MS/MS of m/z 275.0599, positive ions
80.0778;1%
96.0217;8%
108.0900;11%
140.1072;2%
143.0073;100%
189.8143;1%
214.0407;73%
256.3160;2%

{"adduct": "[M+H]+", "formula": "C11H12ClFN2O3", "fragments": "143.0073 C7H5ClF+", "smiles": "c1(CC(=O)NCCOC(N)=O)ccc(F)cc1Cl", "instrument": "Bruker timsTOF Pro 2", "collision_energy": "40 eV", "ccs": "228.2"}
